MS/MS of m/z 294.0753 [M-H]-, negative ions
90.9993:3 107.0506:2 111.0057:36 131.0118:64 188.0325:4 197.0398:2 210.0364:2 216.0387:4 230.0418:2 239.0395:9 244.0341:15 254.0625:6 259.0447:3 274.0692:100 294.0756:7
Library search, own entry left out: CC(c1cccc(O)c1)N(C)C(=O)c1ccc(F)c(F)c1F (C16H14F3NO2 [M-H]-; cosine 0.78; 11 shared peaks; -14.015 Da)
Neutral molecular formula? C15H12F3NO2
Calc. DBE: 9
Molecular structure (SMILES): CN(Cc1cccc(O)c1)C(=O)c1ccc(F)c(F)c1F
MS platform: Bruker timsTOF Pro 2
Collision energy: 20/40/60 eV combined
Collision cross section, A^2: 165.2
